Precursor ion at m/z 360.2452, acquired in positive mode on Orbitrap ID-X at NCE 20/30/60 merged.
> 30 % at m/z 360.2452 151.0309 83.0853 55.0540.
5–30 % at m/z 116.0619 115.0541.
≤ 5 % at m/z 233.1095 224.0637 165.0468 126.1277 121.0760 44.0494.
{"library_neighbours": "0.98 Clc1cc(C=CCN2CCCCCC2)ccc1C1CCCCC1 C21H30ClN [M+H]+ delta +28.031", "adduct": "[M+H]+", "neutral_mass": "359.2380", "candidate_formulas": "C23H34ClN (-0.2 ppm), C13H32ClF2N7 (+1.0 ppm), C11H28F3N9O (+2.9 ppm), C11H31F2N9S (-3.3 ppm), C20H35ClFNO (-3.3 ppm); 12 CHNOPSFCl formulas within 5 ppm", "formula": "C23H34ClN", "fragments": "151.0309 C9H8Cl+, 116.0619 C9H8+, 115.0541 C9H7+, 83.0853 C6H11+, 55.0540 C4H7+", "rdbe": "7", "smiles": "CCN(CC=Cc1ccc(C2CCCCC2)c(Cl)c1)C1CCCCC1"}
